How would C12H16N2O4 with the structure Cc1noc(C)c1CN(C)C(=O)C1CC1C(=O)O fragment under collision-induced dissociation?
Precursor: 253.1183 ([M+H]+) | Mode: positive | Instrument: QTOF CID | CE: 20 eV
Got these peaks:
masses = np.array([68.049,98.059,110.061,113.023,126.055,144.065])
heights = np.array([196,35,999,39,336,150])
ion = ["C4H6N+","C5H8NO+","C6H8NO+","C5H5O3+","C6H8NO2+","C6H10NO3+"]
CCS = 155.8
